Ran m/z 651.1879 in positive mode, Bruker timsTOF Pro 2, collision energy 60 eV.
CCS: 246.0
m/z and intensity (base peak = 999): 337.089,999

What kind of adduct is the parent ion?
[2M+Na]+
Neutral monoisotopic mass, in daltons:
314.0991
Elemental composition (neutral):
C13H13F3N4O2
